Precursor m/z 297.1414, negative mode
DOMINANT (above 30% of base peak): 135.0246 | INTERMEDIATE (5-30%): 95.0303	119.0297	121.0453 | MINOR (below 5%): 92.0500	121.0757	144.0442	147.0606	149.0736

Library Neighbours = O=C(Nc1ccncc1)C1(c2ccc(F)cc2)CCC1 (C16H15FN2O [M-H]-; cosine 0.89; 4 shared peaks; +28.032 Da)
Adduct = [M-H]-
Candidate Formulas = C18H19FN2O (+1.8 ppm), C14H28Cl2O2 (+6.8 ppm), C11H24FN2O4P (+9.7 ppm); 27 CHNOPSFCl formulas within 10 ppm
Formula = C18H19FN2O
Smiles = NCc1cccc(NC(=O)C2(c3ccc(F)cc3)CCC2)c1
Name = N-[3-(aminomethyl)phenyl]-1-(4-fluorophenyl)cyclobutane-1-carboxamide
Instrument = Bruker timsTOF Pro 2
Collision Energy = 60 eV
